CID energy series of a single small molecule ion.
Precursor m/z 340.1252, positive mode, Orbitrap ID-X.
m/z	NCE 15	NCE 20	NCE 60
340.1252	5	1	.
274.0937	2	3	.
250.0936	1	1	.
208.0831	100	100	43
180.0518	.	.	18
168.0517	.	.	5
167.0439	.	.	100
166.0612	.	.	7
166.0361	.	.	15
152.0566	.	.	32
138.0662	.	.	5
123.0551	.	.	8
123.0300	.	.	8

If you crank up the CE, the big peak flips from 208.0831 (C8H10N5O2+) to 167.0439 (C5H5N5O2+).
- Fragmented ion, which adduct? [M+H]+
- Can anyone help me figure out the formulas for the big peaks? 208.0831 C8H10N5O2+, 180.0518 C6H6N5O2+, 167.0439 C5H5N5O2+, 166.0361 C5H4N5O2+, 152.0566 C5H6N5O+
- Which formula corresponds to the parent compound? C13H17N5O6
- Chemical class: Purine nucleosides
- Enter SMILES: C=CCn1c(=O)n(C2OC(CO)C(O)C2O)c2[nH]c(N)nc(=O)c21
